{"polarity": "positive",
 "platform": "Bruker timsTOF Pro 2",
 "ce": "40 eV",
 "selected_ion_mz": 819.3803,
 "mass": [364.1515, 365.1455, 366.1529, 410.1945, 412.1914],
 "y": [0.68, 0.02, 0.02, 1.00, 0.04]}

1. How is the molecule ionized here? [2M+H]+
2. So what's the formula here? C20H23N7O3
3. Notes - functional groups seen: ester, amide, piperidine, pyrazole, pyrimidine
4. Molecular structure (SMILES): CCOC(=O)c1cnn2c(C(=O)N3CCC(N(C)c4cccnn4)CC3)ccnc12
5. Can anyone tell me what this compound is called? ethyl 7-{4-[methyl(pyridazin-3-yl)amino]piperidine-1-carbonyl}pyrazolo[1,5-a]pyrimidine-3-carboxylate
